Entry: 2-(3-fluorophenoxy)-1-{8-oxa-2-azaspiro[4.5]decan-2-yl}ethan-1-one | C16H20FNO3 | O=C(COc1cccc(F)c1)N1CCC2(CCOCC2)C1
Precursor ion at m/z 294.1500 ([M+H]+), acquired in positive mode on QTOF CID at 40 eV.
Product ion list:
79.054 10% "C6H7+"
81.070 9% "C6H9+"
82.065 13% "C5H8N+"
84.080 11% "C5H10N+"
85.052 13% "C4H7NO+"
95.030 9% "C6H4F+"
95.073 18% "C6H9N+"
96.081 19% "C6H10N+"
97.045 11% "C6H6F+"
98.096 10% "C6H12N+"
112.076 14% "C6H10NO+"
124.076 8%
125.040 29% "C7H6FO+"
125.084 42% "C7H11NO+"
126.092 100% "C7H12NO+"
138.091 28% "C8H12NO+"
140.107 43% "C8H14NO+"
142.123 11% "C8H16NO+"
154.087 17% "C8H12NO2+"
154.123 57% "C9H16NO+"
CCS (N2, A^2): 172.1
